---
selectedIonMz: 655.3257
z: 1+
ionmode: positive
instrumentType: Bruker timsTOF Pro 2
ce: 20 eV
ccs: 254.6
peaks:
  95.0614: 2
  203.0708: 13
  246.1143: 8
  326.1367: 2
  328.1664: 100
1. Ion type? [2M+H]+
2. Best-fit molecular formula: C18H21N3O3
3. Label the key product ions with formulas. 328.1664 C18H22N3O3+; 246.1143 C14H16NO3+; 203.0708 C12H11O3+
4. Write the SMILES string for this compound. CCOc1ccc2c(c1)C=C(C(=O)N(C)Cc1cnn(C)c1)CO2
